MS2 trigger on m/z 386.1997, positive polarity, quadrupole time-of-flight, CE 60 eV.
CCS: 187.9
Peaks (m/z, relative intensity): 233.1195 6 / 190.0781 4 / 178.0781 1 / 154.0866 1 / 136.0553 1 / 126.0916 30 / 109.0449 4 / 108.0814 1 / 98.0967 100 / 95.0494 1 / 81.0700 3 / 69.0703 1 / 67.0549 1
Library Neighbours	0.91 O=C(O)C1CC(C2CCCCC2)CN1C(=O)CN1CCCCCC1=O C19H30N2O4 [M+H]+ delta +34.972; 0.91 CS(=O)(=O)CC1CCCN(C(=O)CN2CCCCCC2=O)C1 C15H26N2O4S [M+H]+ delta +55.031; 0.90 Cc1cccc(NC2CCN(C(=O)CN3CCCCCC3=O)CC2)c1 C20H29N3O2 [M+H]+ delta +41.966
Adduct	[M+H]+
Formula	C20H24FN5O2
Diagnostic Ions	109.0449 = fluorobenzyl
Name	1-(2-{3-[(3-fluorophenyl)methyl]-5H,6H,7H,8H-[1,2,4]triazolo[4,3-a]pyrazin-7-yl}-2-oxoethyl)azepan-2-one
Smiles	O=C1CCCCCN1CC(=O)N1CCn2c(Cc3cccc(F)c3)nnc2C1
